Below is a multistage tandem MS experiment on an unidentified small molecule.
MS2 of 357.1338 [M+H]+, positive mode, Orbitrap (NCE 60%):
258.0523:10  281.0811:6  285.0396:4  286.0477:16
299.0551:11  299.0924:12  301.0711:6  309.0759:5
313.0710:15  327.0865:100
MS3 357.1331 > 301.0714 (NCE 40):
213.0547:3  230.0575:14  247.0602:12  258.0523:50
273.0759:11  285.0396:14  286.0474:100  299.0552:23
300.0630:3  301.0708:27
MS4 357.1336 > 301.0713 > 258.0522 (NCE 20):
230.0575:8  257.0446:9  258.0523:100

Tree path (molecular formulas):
C20H21O6+ -(C4H8)-> C16H13O6+ -(C2H3O)-> C14H10O5+
Formula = C20H20O6
Smiles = COC1=C(O)c2c(O)c3c(c4c(C)cc(O)c(c24)C1=O)OC(C)C3(C)C
Name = (+/-)-Deoxyherqueinone
